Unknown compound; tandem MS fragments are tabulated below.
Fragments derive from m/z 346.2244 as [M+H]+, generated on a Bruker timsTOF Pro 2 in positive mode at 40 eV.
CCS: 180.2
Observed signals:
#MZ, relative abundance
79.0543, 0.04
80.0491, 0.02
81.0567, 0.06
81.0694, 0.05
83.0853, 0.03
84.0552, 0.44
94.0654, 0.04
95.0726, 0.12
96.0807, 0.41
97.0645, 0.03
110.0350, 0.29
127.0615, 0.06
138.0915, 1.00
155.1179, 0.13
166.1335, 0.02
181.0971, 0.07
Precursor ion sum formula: C18H28N5O2+
Main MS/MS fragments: 138.0915 C8H12NO+; 96.0807 C6H10N+; 84.0552 C3H6N3+
Formula: C18H27N5O2
SMILES: Cc1noc(C)c1CC(C)NC(=O)Nc1ccnn1C1CCCCC1
Give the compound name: 1-(1-cyclohexyl-1H-pyrazol-5-yl)-3-[1-(3,5-dimethyl-1,2-oxazol-4-yl)propan-2-yl]urea
